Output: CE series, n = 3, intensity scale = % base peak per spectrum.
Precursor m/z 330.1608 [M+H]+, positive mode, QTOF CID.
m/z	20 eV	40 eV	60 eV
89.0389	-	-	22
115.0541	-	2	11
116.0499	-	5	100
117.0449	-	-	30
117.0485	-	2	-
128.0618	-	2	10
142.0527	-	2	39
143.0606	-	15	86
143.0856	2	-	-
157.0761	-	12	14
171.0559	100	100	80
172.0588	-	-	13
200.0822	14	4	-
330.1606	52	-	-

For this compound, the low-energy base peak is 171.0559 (C10H7N2O+) and the high-energy base peak is 116.0499 (C8H6N+).
{"formula": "C21H19N3O", "smiles": "c1ccn(-c2ccc(C(=O)N3CC=C(c4ccccc4)CC3)cc2)n1", "name": "4-phenyl-1-[4-(1H-pyrazol-1-yl)benzoyl]-1,2,3,6-tetrahydropyridine"}
